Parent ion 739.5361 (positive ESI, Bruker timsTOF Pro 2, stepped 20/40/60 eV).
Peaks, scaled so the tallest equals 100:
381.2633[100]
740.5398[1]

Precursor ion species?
[2M+Na]+
What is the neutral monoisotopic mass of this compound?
358.2733
Neutral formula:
C21H34N4O
Which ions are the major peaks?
381.2633 C21H34N4NaO+
